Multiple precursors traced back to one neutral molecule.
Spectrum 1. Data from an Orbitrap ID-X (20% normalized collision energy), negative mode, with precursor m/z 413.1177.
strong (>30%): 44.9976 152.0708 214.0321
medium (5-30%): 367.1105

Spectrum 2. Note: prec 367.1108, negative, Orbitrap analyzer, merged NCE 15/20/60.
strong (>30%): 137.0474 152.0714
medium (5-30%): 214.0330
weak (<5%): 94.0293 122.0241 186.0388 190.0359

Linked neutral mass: 368.1195 from 413.1177 as [M+HCOO]-; 368.1181 from 367.1108 as [M-H]-
Formula: C20H20N2O3S
Fragments: from the [M+HCOO]- precursor, 367.1105 C20H19N2O3S-
Smiles: COc1cc(NC(=O)NCc2ccccc2-c2ccsc2)cc(OC)c1
